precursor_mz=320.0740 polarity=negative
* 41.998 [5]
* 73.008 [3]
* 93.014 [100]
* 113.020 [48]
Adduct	[M-H]-
Formula	C16H13F2NO4
Smiles	COc1cc(CNC(=O)c2cc(F)ccc2F)ccc1C(=O)O
Instrument	Orbitrap ID-X
Collision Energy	NCE 60%
